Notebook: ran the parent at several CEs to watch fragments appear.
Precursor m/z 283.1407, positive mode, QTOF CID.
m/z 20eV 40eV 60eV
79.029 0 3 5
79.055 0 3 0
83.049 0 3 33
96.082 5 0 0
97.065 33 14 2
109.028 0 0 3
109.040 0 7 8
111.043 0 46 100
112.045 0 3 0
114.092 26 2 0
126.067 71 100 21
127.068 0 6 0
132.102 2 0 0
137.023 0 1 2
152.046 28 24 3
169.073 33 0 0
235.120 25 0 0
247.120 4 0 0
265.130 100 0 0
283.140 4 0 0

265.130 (C12H17N4O3+) dominates at low energy and 111.043 (C6H7O2+) at high energy.
Adduct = [M+H]+
Fragments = 265.130 C12H17N4O3+; 235.120 C11H15N4O2+; 169.073 C6H9N4O2+; 152.046 C6H6N3O2+; 126.067 C5H8N3O+; 114.092 C6H12NO+; 111.043 C6H7O2+; 97.065 C6H9O+
Formula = C12H18N4O4
Smiles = COc1cncnc1NC(=O)NCC1(O)CCOCC1
Name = 1-[(4-hydroxyoxan-4-yl)methyl]-3-(5-methoxypyrimidin-4-yl)urea
